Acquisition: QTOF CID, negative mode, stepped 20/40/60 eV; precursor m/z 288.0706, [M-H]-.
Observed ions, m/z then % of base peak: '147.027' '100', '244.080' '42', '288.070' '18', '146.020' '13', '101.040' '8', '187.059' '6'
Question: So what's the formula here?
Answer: C15H15NO3S
Question: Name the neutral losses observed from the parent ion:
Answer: CO2 (carbon dioxide) to 244.080
Question: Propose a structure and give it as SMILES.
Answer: Cc1c(C(=O)N2CCCC2C(=O)O)sc2ccccc12
Question: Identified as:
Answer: 1-(3-methyl-1-benzothiophene-2-carbonyl)pyrrolidine-2-carboxylic acid
